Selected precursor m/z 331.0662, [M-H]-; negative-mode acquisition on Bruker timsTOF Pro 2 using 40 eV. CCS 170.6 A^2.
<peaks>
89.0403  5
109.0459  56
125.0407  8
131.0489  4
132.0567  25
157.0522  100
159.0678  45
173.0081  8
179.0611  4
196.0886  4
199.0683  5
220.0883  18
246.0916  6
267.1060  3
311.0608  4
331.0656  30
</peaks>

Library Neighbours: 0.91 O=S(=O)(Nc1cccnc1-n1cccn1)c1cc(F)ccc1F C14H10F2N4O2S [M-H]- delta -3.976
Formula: C15H13FN4O2S
Smiles: Cc1ccc(F)c(S(=O)(=O)Nc2cccnc2-n2cccn2)c1
